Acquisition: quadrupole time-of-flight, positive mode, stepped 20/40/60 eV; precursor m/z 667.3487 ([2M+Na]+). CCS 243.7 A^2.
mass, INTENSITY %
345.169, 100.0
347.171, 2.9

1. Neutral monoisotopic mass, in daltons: 322.1794
2. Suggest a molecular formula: C19H22N4O
3. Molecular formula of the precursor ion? C38H44N8NaO2+
